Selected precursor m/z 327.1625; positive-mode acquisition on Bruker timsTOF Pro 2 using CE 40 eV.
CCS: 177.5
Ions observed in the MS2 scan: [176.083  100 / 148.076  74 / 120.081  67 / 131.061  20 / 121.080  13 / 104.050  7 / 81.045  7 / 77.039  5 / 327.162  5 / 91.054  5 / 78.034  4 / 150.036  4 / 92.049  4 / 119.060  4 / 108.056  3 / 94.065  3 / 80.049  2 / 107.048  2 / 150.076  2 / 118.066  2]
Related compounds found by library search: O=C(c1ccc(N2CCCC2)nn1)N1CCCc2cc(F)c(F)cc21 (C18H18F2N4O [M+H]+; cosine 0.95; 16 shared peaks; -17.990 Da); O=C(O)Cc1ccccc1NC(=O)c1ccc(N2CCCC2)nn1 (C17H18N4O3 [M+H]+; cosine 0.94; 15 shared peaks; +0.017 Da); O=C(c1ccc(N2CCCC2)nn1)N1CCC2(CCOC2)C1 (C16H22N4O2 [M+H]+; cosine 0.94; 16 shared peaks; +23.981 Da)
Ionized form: [M+H]+
Formulas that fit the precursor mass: C18H19FN4O (+2.9 ppm), C13H25F2N2O3P (-5.7 ppm), C17H23FO5 (+7.0 ppm); 39 CHNOPSFCl formulas within 10 ppm
Deduce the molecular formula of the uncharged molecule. C18H19FN4O
Identify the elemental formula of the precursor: C18H20FN4O+
Telltale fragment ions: 91.054 = benzyl/tropylium, 77.039 = phenyl
Best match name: 7-fluoro-1-[6-(pyrrolidin-1-yl)pyridazine-3-carbonyl]-1,2,3,4-tetrahydroquinoline
What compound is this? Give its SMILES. O=C(c1ccc(N2CCCC2)nn1)N1CCCc2ccc(F)cc21
